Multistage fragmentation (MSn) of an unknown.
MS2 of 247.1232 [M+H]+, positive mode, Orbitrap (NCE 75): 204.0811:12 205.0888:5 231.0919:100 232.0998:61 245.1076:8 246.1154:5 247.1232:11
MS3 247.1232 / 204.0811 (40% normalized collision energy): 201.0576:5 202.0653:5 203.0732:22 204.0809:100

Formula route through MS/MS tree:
C17H15N2+, minus C2H5N gives C15H10N+
Formula: C17H14N2. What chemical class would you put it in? Carbazoles. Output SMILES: c12cnccc1c(C)c1[nH]c3ccccc3c1c2C. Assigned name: ellipticine.
